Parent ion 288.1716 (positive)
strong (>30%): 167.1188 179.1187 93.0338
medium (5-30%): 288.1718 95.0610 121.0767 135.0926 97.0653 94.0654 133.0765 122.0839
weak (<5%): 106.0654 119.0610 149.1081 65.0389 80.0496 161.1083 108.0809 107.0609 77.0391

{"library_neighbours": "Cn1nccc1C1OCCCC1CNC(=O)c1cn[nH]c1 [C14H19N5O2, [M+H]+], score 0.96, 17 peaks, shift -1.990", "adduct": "[M+H]+", "neutral_mass": "287.1634", "formula": "C16H21N3O2", "fragments": "179.1187 C10H15N2O+, 167.1188 C9H15N2O+, 121.0767 C7H9N2+, 95.0610 C5H7N2+, 93.0338 C6H5O+", "smiles": "C(#CC1CC1)C(=O)NCC1CCCOC1c1ccnn1C", "name": "3-cyclopropyl-N-{[(2R,3S)-2-(1-methyl-1H-pyrazol-5-yl)oxan-3-yl]methyl}prop-2-ynamide", "instrument": "Bruker timsTOF Pro 2", "collision_energy": "20/40/60 eV combined", "ccs": "173.7"}
